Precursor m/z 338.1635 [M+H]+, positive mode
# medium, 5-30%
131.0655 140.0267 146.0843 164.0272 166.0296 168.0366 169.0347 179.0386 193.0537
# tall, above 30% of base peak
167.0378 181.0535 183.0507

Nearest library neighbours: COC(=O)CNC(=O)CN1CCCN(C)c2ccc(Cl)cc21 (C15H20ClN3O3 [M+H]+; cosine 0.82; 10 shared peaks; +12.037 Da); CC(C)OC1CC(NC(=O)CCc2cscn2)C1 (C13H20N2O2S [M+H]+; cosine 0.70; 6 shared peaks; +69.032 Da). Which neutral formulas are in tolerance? C17H24ClN3O2 (+1.5 ppm), C15H20FN5O3 (+3.6 ppm), C12H24FN5O3S (-6.4 ppm), C20H20FN3O (-8.4 ppm), C13H20ClN9 (+9.5 ppm); 38 CHNOPSFCl formulas within 10 ppm. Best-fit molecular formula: C17H24ClN3O2. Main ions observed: 193.0537 C10H10ClN2+, 181.0535 C9H10ClN2+, 179.0386 C9H8ClN2+, 167.0378 C8H8ClN2+, 164.0272 C9H7ClN+, 146.0843 C9H10N2+, 140.0267 C7H7ClN+. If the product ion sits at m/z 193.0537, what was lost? C7H15NO2. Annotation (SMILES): CN1CCCN(CC(=O)NC2CCOCC2)c2cc(Cl)ccc21. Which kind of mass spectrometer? Bruker timsTOF Pro 2. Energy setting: 60 eV. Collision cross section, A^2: 184.3.
